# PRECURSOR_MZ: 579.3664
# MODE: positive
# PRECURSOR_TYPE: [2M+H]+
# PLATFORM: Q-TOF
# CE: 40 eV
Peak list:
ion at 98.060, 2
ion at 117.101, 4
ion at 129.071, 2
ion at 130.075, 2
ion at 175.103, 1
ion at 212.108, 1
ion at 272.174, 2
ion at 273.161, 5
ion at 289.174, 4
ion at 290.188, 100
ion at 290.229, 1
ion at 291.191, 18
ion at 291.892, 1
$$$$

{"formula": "C16H23N3O2", "fragments": "290.188 C16H24N3O2+; 273.161 C16H21N2O2+; 117.101 C5H13N2O+", "smiles": "NCC1CN(C(=O)Cc2cccc3c2CCNC3)CCO1"}
